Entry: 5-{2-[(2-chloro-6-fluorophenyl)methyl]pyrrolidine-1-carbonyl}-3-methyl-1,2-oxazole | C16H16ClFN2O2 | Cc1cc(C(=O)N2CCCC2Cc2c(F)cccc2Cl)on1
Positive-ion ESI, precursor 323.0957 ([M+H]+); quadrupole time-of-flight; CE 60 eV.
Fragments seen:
peak_mz|Int.
82.0300|19
107.0301|10
108.0373|7
110.0245|20
116.9912|4
133.0458|6
134.0533|8
143.0065|100
146.0535|4
147.0609|6
